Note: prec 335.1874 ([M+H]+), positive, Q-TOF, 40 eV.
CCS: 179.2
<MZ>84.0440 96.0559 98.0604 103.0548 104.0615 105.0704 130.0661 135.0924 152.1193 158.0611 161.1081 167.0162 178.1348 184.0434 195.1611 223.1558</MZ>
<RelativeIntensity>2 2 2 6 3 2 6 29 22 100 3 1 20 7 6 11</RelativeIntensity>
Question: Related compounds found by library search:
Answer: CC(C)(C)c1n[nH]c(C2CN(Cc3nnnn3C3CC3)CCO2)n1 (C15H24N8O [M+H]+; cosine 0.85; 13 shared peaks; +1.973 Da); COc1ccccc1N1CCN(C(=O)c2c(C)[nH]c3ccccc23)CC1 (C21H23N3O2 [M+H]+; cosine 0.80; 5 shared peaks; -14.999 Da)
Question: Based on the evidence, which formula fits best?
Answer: C20H22N4O
Question: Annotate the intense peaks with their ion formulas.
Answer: 178.1348 C10H16N3+; 158.0611 C10H8NO+; 135.0924 C8H11N2+; 130.0661 C9H8N+
Question: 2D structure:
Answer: Cc1ccnc(N2CCN(C(=O)c3c(C)[nH]c4ccccc34)CC2)c1
